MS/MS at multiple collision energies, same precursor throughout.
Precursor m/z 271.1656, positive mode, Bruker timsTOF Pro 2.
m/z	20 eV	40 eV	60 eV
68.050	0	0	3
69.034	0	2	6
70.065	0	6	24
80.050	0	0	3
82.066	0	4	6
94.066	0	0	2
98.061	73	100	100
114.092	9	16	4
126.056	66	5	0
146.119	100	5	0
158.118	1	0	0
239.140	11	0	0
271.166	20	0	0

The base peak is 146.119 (C7H16NO2+) when the collision energy is low and 98.061 (C5H8NO+) when it is high.
Adduct: [M+H]+
Fragments: 239.140 C12H19N2O3+, 146.119 C7H16NO2+, 126.056 C6H8NO2+, 114.092 C6H12NO+, 98.061 C5H8NO+, 70.065 C4H8N+
Formula: C13H22N2O4
Smiles: COCC1CC(OC)CN1C(=O)CN1CCCC1=O
